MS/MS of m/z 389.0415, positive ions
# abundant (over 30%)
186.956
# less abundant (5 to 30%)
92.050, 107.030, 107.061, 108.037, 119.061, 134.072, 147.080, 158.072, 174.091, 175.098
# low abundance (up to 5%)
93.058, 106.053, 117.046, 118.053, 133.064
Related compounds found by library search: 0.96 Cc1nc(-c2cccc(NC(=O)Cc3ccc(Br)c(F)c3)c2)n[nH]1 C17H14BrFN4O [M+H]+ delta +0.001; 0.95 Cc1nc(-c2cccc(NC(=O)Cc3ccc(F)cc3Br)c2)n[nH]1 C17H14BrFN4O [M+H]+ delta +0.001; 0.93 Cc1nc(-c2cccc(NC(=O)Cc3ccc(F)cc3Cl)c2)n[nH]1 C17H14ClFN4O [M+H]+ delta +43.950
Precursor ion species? [M+H]+
So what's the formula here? C17H14BrFN4O
Structure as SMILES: Cc1nc(-c2cccc(NC(=O)Cc3cc(F)ccc3Br)c2)n[nH]1
Which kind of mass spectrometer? Bruker timsTOF Pro 2
Energy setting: 60 eV
Collision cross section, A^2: 189.1
